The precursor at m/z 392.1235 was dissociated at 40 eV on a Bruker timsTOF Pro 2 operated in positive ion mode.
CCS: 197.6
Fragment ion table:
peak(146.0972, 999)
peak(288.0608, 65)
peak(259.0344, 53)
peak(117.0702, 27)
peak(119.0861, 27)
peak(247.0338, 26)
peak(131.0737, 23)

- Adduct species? [M+H]+
- Which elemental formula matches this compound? C22H18FN3OS
- SMILES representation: O=c1[nH]c(CN2CCc3ccccc3C2)nc2cc(-c3ccc(F)cc3)sc12
